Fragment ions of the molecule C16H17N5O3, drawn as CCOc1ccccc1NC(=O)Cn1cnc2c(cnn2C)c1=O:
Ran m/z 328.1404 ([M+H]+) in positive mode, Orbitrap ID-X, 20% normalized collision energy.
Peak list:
BEGIN PEAKS
- 163.0613	5 = C7H7N4O+
- 181.0720	13
- 191.0563	100 = C8H7N4O2+
- 328.1391	7 = C16H18N5O3+
END PEAKS
